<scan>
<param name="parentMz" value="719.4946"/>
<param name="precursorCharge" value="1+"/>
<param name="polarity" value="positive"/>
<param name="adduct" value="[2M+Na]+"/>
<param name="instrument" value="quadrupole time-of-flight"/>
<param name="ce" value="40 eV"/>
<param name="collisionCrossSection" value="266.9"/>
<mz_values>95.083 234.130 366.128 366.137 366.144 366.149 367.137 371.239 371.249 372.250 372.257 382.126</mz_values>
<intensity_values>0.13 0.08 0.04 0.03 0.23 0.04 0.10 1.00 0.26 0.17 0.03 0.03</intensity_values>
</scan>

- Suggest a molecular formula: C19H32N4O2
- Annotated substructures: amide, tertiary amine, imidazole
- Structural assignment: CCn1ccnc1CN1CCCN(C(=O)COC2CCCCC2)CC1
